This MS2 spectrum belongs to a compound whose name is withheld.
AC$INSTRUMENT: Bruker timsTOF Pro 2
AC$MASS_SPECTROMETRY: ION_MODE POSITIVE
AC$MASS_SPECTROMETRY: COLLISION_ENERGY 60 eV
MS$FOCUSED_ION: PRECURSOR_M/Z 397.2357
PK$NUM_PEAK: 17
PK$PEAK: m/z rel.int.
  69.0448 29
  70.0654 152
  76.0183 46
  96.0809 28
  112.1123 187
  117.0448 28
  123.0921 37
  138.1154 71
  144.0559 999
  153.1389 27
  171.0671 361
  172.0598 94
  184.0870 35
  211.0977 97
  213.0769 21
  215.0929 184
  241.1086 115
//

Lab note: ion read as [M+H]+, so M = 397.2357 - 1.0073 = 396.2284 Da.
At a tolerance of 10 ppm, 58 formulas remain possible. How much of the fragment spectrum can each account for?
C21H28N6O2 +2.6 ppm, 95%
C18H32N6O2S -5.9 ppm, 69%
C16H26F2N10 -6.5 ppm, 84%
Most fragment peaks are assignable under C21H28N6O2, so it is kept (+2.6 ppm, RDBE 11).
How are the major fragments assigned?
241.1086 C13H13N4O+, loss of C8H16N2O
215.0929 C11H11N4O+, loss of C10H18N2O
211.0977 C12H11N4+, loss of C9H18N2O2
171.0671 C9H7N4+, loss of C12H22N2O2
144.0559 C8H6N3+, loss of C13H23N3O2
138.1154 C8H14N2+, loss of C13H15N4O2
112.1123 C7H14N+, loss of C14H15N5O2
76.0183 C5H2N+, loss of C16H27N5O2
70.0654 C4H8N+, loss of C17H21N5O2
Annotation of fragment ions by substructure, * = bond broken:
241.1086 *CCN(CC*)C(=O)c1cc(-n2cccn2)ccn1
144.0559 *c1cc(-n2cccn2)ccn1
76.0183 *c1ccnc(*)c1
70.0654 *CN(*)C(C)C
Formula C21H28N6O2 - structure CC(C)N1CCCC(N2CCN(C(=O)c3cc(-n4cccn4)ccn3)CC2)C1=O.
